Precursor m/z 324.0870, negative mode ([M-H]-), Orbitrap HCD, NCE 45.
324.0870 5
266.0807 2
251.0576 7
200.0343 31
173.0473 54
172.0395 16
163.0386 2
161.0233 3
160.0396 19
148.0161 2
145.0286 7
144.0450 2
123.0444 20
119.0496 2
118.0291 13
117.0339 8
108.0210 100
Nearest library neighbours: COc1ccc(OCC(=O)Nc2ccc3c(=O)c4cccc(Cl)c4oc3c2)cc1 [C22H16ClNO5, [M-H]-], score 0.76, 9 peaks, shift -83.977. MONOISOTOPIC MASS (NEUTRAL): 325.0950. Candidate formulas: C13H16ClN5O3 (+0.3 ppm), C18H15NO5 (-2.3 ppm), C8H17Cl2N9O (+3.0 ppm), C11H20FN3O3S2 (+3.9 ppm), C8H16ClF4N5O2 (+4.3 ppm); 32 CHNOPSFCl formulas within 5 ppm. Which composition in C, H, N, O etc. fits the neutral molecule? C18H15NO5. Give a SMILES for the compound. COc1ccc(OCC(=O)Nc2cc(=O)oc3ccccc23)cc1.
